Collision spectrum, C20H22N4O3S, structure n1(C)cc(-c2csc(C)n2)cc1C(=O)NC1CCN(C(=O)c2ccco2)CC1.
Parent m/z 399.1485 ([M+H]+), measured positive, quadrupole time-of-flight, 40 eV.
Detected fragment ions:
| m/z | rel. int. |
|---|---|
| 136.0224 | 5 |
| 177.0487 | 7 |
| 179.0645 | 11 |
| 190.0202 | 2 |
| 205.0438 | 100 |
CCS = 184.8
